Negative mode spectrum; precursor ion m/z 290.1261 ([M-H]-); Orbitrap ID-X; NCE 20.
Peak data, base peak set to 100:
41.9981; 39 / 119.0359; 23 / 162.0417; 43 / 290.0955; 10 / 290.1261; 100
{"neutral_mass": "291.1331", "precursor_ion": "C13H16N5O3-", "fragments": "162.0417 C6H4N5O-, 119.0359 C5H3N4-, 41.9981 CNO-", "formula": "C13H17N5O3", "rdbe": "8", "smiles": "CCC(CC)(CNC(=O)c1nc2ncccn2n1)C(=O)O"}
